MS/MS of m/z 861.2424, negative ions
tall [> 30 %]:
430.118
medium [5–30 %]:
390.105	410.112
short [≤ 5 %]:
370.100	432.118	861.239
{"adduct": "[2M-H]-", "formula": "C17H20F3N5O3S", "instrument": "Bruker timsTOF Pro 2", "collision_energy": "stepped 20/40/60 eV", "ccs": "260.6"}
